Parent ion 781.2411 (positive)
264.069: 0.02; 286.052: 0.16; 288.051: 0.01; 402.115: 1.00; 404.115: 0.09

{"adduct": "[2M+Na]+", "neutral_mass": "379.1254", "formula": "C19H22FNO4S", "instrument": "Bruker timsTOF Pro 2", "collision_energy": "40 eV", "ccs": "278.5"}
